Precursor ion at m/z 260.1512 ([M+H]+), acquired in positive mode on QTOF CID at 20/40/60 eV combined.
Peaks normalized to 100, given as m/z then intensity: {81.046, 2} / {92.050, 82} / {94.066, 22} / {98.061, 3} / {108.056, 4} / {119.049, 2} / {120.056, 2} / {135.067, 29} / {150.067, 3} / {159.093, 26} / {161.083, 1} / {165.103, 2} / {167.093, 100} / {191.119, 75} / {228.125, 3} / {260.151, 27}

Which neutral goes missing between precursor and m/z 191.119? C2H3N3
Anyone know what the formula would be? C13H17N5O
What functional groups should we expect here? methoxy; tertiary amine; pyridine; pyrrolidine
Enter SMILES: COC1CC(c2ncn[nH]2)N(Cc2cccnc2)C1
